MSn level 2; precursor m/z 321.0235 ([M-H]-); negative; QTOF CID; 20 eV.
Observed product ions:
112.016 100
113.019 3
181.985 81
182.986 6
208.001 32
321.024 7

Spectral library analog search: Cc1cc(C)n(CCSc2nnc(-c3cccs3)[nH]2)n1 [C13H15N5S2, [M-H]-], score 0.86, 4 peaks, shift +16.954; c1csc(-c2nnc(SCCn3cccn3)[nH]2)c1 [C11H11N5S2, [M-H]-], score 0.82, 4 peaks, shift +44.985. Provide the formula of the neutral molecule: C11H10N6O2S2. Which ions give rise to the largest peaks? 208.001 C8H6N3S2-; 181.985 C6H4N3S2-; 112.016 C3H2N3O2-. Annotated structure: O=[N+]([O-])c1cnn(CCSc2nnc(-c3cccs3)[nH]2)c1.
